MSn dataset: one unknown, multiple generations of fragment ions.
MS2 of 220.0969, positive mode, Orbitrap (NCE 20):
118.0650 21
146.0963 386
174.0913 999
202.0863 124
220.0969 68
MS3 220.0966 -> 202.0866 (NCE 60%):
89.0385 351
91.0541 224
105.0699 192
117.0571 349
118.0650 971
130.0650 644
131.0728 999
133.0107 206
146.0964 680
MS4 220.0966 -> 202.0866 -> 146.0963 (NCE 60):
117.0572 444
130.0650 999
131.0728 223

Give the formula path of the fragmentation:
C12H14NO3+ -(H2O)-> C12H12NO2+ -(C2O2)-> C10H12N+
adduct: [M+H]+
formula: C12H13NO3
smiles: O=C(O)CN1C(=O)CCCc2ccccc21
